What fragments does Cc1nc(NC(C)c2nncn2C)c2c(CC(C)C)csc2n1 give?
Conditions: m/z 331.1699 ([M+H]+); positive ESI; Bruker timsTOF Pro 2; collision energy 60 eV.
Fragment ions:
Product m/z	Int.	ion
190.0449	100	C9H8N3S+
204.0598	97	C10H10N3S+
164.0421	30	C8H8N2S+
248.1226	19	C13H18N3S+
163.0342	10	C8H7N2S+
160.0881	8
